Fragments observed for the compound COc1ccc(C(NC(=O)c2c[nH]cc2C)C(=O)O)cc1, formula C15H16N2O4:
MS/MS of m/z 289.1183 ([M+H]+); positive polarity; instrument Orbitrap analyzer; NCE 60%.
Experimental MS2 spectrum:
108.044 (999), 80.049 (117), 109.064 (95), 53.038 (79), 137.059 (49), 94.041 (41)
